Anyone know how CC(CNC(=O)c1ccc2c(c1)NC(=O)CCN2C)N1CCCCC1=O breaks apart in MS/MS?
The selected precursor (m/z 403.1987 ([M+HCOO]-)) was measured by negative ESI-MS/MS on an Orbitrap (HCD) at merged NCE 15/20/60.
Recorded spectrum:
data <- data.frame(masses = c(44.9977, 357.1933, 98.0606, 175.0870, 315.1467, 133.0400, 216.0771, 357.1611),
  heights = c(100, 29, 13, 9, 3, 2, 2, 2))
